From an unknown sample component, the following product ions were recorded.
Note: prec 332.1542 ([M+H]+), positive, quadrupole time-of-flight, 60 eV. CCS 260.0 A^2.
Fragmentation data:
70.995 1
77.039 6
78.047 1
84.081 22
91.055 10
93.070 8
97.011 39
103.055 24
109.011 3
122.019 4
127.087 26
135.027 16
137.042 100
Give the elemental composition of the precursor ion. C16H22N5OS+. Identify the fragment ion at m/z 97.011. C5H5S+. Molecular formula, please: C16H21N5OS. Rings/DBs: 9. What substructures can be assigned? urea, pyrrolidine, thiophene. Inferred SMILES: O=C(NC1CCCc2sccc21)N1CCCC1Cn1ccnn1.
